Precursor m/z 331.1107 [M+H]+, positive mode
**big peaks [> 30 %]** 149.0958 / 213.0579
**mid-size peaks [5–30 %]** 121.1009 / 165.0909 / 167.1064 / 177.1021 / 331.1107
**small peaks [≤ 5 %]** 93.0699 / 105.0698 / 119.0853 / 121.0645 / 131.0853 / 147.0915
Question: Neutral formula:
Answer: C17H18N2O3S
Question: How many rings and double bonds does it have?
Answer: 10
Question: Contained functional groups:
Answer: methoxy; benzene ring; imidazole
Question: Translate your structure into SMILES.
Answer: COc1c(C)cc(S(=O)(=O)n2cnc3ccccc32)c(C)c1C
Question: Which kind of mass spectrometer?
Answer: Orbitrap ID-X
Question: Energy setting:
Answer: 20% (normalized)
